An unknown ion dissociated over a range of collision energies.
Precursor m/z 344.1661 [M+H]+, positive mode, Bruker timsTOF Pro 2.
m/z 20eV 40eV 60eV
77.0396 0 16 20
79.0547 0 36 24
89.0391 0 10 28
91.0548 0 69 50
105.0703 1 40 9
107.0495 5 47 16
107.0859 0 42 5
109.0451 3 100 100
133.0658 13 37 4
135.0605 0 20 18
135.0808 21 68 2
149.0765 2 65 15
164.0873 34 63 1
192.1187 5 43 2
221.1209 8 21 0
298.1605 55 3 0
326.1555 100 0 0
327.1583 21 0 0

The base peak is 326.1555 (C20H21FNO2+) when the collision energy is low and 109.0451 (C7H6F+) when it is high.
Fragments: 326.1555 C20H21FNO2+, 298.1605 C19H21FNO+, 221.1209 C13H16FNO+, 192.1187 C12H15FN+, 164.0873 C10H11FN+, 149.0765 C10H10F+, 135.0808 C9H11O+, 135.0605 C9H8F+
Formula: C20H22FNO3
Smiles: CC(Oc1cccc(CO)c1)C(=O)N1CC(Cc2ccccc2F)C1
